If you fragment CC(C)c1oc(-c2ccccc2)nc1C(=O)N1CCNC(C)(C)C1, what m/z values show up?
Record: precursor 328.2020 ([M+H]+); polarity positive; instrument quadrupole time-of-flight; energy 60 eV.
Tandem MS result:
91.0547; 17.2 | 104.0504; 25.3 | 105.0344; 28.5 | 116.0504; 100.0 | 143.0666; 16.2 | 144.0474; 17.8 | 185.1088; 16.2 | 213.1033; 31.9
CCS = 187.9
